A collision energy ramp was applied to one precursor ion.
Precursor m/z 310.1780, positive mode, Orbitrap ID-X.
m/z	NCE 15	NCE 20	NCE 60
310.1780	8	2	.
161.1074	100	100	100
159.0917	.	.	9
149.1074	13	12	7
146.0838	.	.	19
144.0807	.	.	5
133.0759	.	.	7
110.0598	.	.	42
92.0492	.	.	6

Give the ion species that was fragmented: [M+H]+
Top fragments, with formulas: 161.1074 C10H13N2+, 149.1074 C9H13N2+, 146.0838 C9H10N2+
Elemental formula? C16H19N7
What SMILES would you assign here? Cn1cnc2c(NCc3cccnc3N3CCCC3)ncnc21
